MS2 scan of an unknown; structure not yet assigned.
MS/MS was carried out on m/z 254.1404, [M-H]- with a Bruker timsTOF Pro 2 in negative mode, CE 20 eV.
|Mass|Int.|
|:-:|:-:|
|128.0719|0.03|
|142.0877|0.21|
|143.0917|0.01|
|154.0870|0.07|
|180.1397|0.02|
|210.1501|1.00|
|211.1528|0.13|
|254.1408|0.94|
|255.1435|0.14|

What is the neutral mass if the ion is [M-H]-? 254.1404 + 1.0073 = 255.1477 Da.
Mass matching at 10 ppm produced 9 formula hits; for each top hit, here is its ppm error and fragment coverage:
C13H21NO4 +2.4 ppm, 78%
C14H17N5 -2.8 ppm, 0%
C8H22ClN5O2 +5.8 ppm, 66%
C7H22N5O3P +6.5 ppm, 21%
C11H18FN5O -7.3 ppm, 1%
Peak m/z 180.1397 is consistent with C11H18NO-, a subformula of C13H21NO4 but not of C8H22ClN5O2.
Since C13H21NO4 explains more fragment intensity than any rival, it was chosen (+2.4 ppm, RDBE 4).
Fragment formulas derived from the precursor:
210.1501 C12H20NO2-, loss of carbon dioxide (CO2)
154.0870 C8H12NO2-, loss of C5H8O2
142.0877 C7H12NO2-, loss of C6H8O2
Fragment-to-structure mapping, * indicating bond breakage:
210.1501 *C1CCC(C)N(C(=O)C2CCCOC2)C1
142.0877 *N1CC(C(=O)O)CCC1C
Note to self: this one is CC1CCC(C(=O)O)CN1C(=O)C1CCCOC1, C13H21NO4.
